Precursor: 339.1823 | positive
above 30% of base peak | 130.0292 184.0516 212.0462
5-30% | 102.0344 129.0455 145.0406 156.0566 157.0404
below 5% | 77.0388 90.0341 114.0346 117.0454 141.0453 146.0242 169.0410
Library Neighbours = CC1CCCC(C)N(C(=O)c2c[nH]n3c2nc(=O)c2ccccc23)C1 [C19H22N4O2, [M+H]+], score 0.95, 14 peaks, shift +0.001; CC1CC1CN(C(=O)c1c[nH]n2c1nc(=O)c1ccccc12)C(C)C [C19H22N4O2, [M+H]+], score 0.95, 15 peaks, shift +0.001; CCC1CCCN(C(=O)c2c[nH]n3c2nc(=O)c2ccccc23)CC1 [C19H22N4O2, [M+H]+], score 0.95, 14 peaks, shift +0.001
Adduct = [M+H]+
Candidate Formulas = C14H25F3N4S (-0.5 ppm), C19H22N4O2 (+2.2 ppm), C18H27ClN2O2 (-3.2 ppm), C11H26N6O4S (+4.1 ppm), C16H26N4O2S (-7.8 ppm); 38 CHNOPSFCl formulas within 10 ppm
Formula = C19H22N4O2
Fragments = 212.0462 C11H6N3O2+; 184.0516 C10H6N3O+; 169.0410 C10H5N2O+; 156.0566 C9H6N3+; 90.0341 C6H4N+
Smiles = CC(C)CCN(C(=O)c1c[nH]n2c1nc(=O)c1ccccc12)C1CC1
Instrument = Bruker timsTOF Pro 2
Collision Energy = 60 eV
Ccs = 182.3
